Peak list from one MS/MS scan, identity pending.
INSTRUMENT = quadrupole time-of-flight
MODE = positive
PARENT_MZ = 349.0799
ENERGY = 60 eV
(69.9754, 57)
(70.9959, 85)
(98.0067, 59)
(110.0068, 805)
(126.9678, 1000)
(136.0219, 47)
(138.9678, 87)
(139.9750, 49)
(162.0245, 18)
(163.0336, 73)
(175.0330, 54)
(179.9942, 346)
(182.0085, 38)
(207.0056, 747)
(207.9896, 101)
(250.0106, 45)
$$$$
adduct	[M+H]+
formula	C15H16N4O2S2
smiles	CC(=O)NC(C)(C)c1noc(-c2sc(-c3ccsc3)nc2C)n1
